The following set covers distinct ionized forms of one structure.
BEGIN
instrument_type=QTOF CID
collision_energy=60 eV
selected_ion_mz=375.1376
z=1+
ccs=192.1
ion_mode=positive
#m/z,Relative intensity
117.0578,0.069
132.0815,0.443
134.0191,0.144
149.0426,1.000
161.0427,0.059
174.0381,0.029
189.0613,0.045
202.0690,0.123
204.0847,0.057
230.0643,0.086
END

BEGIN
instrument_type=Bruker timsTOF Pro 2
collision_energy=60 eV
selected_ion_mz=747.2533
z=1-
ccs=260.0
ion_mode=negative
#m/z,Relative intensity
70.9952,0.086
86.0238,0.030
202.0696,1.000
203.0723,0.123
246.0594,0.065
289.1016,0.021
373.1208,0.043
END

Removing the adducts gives 374.1303 from 375.1376 as [M+H]+, 374.1303 from 747.2533 as [2M-H]-.
FORMULA: C19H22N2O4S
FRAGMENTS: from the [M+H]+ precursor, 230.0643 C13H12NOS+; 204.0847 C12H14NS+; 202.0690 C12H12NS+; 189.0613 C11H11NS+
SMILES: CCc1ccc(-c2nc(C)c(C(=O)N3CCOC(CC(=O)O)C3)s2)cc1
